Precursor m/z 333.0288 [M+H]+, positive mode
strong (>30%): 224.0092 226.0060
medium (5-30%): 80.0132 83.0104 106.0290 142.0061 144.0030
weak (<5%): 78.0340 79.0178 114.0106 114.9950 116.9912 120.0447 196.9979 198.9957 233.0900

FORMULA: C10H12ClF3N2O3S
SMILES: CN(C)S(=O)(=O)Nc1ccc(OCC(F)(F)F)c(Cl)c1
INSTRUMENT: Bruker timsTOF Pro 2
COLLISION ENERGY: 20/40/60 eV combined
CCS: 169.4
